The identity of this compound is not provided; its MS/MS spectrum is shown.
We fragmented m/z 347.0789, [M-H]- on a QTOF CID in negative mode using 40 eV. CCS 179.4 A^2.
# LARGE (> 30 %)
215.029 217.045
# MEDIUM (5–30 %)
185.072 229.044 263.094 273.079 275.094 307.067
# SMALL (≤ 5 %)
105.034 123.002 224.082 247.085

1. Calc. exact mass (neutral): 348.0856
2. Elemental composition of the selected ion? C16H13F2N4OS-
3. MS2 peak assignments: 307.067 C16H11N4OS-, 229.044 C12H9N2OS-, 217.045 C11H9N2OS-, 215.029 C11H7N2OS-, 185.072 C11H9N2O-
4. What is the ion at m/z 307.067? C16H11N4OS-
5. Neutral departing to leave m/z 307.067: F2H2
6. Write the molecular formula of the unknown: C16H14F2N4OS
7. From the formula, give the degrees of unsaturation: 11
8. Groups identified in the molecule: thioether, benzene ring, imidazole, pyrimidine
9. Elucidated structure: FC(F)n1ccnc1CSc1nc(=O)c(C)c(-c2ccccc2)[nH]1
